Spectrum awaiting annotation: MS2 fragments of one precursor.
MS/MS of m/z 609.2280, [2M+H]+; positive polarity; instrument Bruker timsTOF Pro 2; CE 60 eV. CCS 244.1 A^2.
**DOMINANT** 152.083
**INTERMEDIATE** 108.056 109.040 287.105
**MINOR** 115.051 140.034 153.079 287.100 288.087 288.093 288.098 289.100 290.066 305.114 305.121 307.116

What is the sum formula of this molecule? C15H17ClN4O
Can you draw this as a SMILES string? Cc1cc(C(=O)N2CCNC(c3cccc(Cl)c3)C2)[nH]n1
